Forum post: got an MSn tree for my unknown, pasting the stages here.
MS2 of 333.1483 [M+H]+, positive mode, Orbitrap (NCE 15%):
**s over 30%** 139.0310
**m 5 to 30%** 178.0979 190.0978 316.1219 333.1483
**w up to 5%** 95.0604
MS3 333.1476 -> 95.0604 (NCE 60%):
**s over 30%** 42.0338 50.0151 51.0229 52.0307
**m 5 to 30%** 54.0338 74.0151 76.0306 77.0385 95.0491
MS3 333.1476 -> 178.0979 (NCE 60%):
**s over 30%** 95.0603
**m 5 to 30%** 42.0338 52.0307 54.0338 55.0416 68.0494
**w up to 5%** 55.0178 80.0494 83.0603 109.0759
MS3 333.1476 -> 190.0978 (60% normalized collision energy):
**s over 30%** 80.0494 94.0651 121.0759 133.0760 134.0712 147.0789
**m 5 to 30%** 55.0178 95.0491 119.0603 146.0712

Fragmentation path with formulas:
C17H22ClN4O+ -(C12H15ClN2O)-> C5H7N2+
C17H22ClN4O+ -(C8H10ClN)-> C9H12N3O+
C17H22ClN4O+ -(C7H10ClN)-> C10H12N3O+
1. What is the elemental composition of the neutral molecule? C17H21ClN4O
2. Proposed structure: Cc1cc(Cl)ccc1CNC1CCC(=O)NC1c1ccnn1C
3. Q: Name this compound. (5R,6R)-5-{[(4-chloro-2-methylphenyl)methyl]amino}-6-(1-methyl-1H-pyrazol-5-yl)piperidin-2-one
